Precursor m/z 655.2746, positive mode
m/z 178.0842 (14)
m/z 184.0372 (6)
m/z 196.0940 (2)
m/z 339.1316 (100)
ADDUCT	[2M+Na]+
NEUTRAL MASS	316.1423
FORMULA	C17H20N2O4
SMILES	O=C(O)CCN(C(=O)c1ccc2[nH]ccc2c1)C1CCOCC1
INSTRUMENT	Bruker timsTOF Pro 2
COLLISION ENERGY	40 eV
CCS	251.2
